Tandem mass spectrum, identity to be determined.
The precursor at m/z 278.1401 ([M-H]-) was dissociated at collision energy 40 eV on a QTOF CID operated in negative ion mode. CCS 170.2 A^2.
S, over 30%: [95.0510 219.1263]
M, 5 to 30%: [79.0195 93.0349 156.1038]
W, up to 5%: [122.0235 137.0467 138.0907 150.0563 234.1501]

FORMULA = C15H21NO4
SMILES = Cc1cc(C(=O)N2CCCCC2CCC(=O)O)c(C)o1
